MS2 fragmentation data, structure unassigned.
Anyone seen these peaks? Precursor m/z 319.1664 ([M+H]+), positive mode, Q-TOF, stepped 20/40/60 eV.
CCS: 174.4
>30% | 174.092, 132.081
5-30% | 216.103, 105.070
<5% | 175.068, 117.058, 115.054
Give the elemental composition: C17H22N2O4
Structural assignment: CCC(NC(=O)CC1c2ccccc2CCN1C(C)=O)C(=O)O
